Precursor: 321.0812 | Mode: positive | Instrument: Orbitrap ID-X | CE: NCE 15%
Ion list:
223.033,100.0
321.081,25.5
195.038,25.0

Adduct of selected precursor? [M+H]+. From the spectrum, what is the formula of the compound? C14H13FN4O2S. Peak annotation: 223.033 C10H8FN2OS+, 195.038 C9H8FN2S+. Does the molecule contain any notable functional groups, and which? amide; benzene ring; thiazole; aryl fluoride. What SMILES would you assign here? Cc1cc(NC(=O)CN(C)c2nc3c(F)cccc3s2)no1.
